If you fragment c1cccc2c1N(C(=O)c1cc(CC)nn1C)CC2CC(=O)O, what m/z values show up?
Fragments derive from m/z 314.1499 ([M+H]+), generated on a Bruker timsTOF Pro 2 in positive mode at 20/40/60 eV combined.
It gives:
**MAJOR** 137.072; 314.152
**MODERATE** 118.066; 130.066; 158.061
**MINOR** 103.055; 109.077; 115.055; 123.056; 162.056
